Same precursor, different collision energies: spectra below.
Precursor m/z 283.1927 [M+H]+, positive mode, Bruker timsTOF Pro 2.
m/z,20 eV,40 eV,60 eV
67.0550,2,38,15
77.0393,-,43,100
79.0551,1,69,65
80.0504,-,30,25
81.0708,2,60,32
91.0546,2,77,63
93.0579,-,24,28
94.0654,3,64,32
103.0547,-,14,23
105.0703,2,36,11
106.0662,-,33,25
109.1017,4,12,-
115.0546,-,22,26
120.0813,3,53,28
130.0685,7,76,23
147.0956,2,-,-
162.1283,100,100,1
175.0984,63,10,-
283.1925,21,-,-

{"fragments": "175.0984 C9H11N4+, 109.1017 C8H13+, 105.0703 C8H9+, 94.0654 C6H8N+, 93.0579 C6H7N+, 91.0546 C7H7+, 81.0708 C6H9+, 80.0504 C5H6N+", "formula": "C17H22N4", "smiles": "N(Cc1cn(-c2ccccc2)nn1)C1CC2(CCCC2)C1"}
